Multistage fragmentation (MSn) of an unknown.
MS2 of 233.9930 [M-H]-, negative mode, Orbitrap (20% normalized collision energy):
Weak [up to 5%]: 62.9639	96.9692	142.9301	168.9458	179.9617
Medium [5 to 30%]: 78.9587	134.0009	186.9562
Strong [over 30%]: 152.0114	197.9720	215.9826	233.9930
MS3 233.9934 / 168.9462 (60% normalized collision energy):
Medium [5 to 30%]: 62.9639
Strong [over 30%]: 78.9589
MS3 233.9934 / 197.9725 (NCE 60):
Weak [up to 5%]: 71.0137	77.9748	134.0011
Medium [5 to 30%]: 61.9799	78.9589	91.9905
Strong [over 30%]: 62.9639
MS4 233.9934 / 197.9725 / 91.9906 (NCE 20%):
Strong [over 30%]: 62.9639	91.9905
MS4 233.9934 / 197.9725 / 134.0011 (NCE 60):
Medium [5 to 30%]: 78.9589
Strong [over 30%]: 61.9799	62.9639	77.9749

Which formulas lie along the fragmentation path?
C3H10NO7P2-, minus CH7NO2 gives C2H3O5P2-
C3H10NO7P2-, minus H4O2 gives C3H6NO5P2-, minus HO2P gives C3H5NO3P-
Elemental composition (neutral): C3H11NO7P2
Assign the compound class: Bisphosphonates
What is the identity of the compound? Pamidronic acid
Proposed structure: P(=O)(O)(O)C(O)(CCN)P(=O)(O)O
